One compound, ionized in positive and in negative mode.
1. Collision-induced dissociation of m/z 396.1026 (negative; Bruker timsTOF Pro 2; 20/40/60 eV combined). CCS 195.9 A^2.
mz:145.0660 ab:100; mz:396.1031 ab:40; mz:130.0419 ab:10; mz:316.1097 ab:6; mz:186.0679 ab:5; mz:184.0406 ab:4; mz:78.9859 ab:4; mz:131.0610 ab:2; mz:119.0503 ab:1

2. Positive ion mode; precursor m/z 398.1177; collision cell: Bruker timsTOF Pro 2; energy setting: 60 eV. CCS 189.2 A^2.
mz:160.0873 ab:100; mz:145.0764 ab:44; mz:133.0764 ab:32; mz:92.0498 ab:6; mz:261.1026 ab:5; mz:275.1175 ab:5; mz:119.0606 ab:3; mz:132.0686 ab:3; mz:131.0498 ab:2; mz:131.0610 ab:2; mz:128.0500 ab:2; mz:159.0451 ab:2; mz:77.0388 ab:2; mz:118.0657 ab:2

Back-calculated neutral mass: 397.1099 from 396.1026 as [M-H]-, 397.1104 from 398.1177 as [M+H]+.
Formula: C20H19N3O4S
Fragments: from the [M-H]- precursor, 316.1097 C19H14N3O2-, 186.0679 C10H8N3O-, 184.0406 C11H6NO2-, 78.9859 CH3O2S-
Smiles: Cn1c(CNC(=O)c2oc3ccccc3c2CS(C)(=O)=O)nc2ccccc21
